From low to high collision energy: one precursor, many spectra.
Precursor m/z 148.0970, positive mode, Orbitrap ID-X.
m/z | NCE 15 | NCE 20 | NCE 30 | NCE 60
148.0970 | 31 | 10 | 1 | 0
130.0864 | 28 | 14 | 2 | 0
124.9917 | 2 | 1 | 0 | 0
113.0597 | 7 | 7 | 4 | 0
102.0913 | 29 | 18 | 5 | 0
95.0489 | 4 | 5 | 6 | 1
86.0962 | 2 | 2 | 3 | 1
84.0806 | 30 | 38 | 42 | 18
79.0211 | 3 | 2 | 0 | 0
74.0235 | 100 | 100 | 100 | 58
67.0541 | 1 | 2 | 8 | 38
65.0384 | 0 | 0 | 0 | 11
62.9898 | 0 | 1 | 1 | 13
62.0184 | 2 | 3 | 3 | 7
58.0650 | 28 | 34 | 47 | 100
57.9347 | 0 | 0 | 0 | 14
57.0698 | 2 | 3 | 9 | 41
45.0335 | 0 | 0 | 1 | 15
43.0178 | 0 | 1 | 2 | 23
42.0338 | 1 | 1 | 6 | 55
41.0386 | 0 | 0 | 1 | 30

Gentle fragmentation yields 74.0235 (C2H4NO2+) as the main ion, while stronger fragmentation makes 58.0650 (C3H8N+) the main ion.
{"adduct": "[M+H]+", "fragments": "130.0864 C6H12NO2+; 102.0913 C5H12NO+; 84.0806 C5H10N+; 74.0235 C2H4NO2+; 67.0541 C5H7+; 65.0384 C5H5+; 58.0650 C3H8N+; 57.0698 C4H9+", "formula": "C6H13NO3", "class": "Carboxylic acids and derivatives / Amino acids, peptides, and analogues", "np_class": "Amino acids and Peptides > Small peptides", "smiles": "CC(O)C(C)C(N)C(=O)O", "name": "Hydroxyisoleucine", "main_family": "Fabaceae"}
